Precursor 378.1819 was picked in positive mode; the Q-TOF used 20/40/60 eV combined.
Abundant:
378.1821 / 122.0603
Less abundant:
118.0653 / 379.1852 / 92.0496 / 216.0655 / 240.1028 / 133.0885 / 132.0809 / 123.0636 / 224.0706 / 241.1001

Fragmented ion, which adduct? [M+H]+
What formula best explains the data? C22H23N3O3
Best-matching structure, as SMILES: COc1ccncc1CNC(=O)c1occc1CN1c2ccccc2CC1C
